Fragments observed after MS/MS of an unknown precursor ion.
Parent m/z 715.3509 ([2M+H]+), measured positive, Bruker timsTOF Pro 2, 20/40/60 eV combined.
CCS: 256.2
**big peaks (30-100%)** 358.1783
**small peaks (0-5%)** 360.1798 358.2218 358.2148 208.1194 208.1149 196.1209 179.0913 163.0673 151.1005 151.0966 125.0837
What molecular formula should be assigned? C17H20FN7O. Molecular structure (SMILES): Cc1nnc2n1CC(C(=O)NCCc1nc3cc(F)ccc3[nH]1)N(C)C2.
